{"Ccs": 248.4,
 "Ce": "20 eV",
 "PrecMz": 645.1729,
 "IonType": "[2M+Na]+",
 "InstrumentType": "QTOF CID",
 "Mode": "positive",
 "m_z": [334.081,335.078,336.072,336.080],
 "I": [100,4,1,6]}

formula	C11H16F3N3O2S
precursor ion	C22H32F6N6NaO4S2+
